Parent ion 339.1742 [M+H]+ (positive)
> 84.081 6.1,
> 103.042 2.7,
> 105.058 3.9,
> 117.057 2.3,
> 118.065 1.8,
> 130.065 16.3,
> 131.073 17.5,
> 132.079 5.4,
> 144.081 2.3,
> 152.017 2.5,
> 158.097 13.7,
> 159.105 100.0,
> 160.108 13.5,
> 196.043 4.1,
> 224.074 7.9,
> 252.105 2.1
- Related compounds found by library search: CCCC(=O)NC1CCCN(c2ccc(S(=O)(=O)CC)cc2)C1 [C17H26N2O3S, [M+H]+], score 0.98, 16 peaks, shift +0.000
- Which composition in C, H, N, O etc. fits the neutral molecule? C17H26N2O3S
- Which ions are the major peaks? 224.074 C11H14NO2S+, 196.043 C9H10NO2S+, 159.105 C11H13N+, 158.097 C11H12N+, 131.073 C9H9N+, 130.065 C9H8N+, 105.058 C7H7N+, 84.081 C5H10N+
- How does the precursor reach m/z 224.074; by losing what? C6H13NO
- Functional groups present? amide; sulfone; aniline nitrogen; benzene ring; piperidine
- Putative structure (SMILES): CCS(=O)(=O)c1ccc(N2CCCC(NC(=O)C(C)C)C2)cc1
- MS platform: Bruker timsTOF Pro 2
- CE: 60 eV
- CCS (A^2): 187.4
